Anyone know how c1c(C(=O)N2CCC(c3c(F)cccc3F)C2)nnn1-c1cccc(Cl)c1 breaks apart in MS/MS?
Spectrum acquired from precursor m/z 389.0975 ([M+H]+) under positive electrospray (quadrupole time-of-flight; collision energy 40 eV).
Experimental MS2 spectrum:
127.0360 (999), 180.0218 (806), 178.0061 (621), 182.0782 (389), 167.0675 (276), 150.0111 (104), 298.1285 (88), 117.0578 (87), 139.0361 (53), 184.0945 (50), 145.0513 (49), 194.0785 (46)
CCS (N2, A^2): 191.7
